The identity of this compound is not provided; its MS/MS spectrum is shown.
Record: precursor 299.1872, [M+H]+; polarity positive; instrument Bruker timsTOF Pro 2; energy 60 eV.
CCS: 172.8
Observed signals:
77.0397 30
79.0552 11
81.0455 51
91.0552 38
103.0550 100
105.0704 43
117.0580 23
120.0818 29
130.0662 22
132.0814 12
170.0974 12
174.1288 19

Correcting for [M+H]+, the parent compound comes out at 299.1872 - 1.0073 = 298.1799 Da.
Accurate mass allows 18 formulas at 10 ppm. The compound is C17H22N4O (+1.9 ppm, 9 rings plus double bonds).
My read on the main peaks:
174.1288 C12H16N+, loss of C5H7N3O
130.0662 C9H8N+, loss of C8H15N3O
120.0818 C8H10N+, loss of C9H13N3O
117.0580 C8H7N+, loss of C9H16N3O
105.0704 C8H9+, loss of C9H14N4O
103.0550 C8H7+, loss of C9H16N4O
91.0552 C7H7+, loss of C10H16N4O; benzyl/tropylium
81.0455 C4H5N2+, loss of C13H18N2O
77.0397 C6H5+, loss of C11H18N4O; phenyl
These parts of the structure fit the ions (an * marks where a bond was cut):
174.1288 *C(CN1CCCC1)c1ccccc1
120.0818 *CC(N*)c1ccccc1
117.0580 *CC(N*)c1ccccc1
105.0704 *CC(*)c1ccccc1
Pretty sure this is O=C(Cc1ccn[nH]1)NC(CN1CCCC1)c1ccccc1 - formula checks out as C17H22N4O.
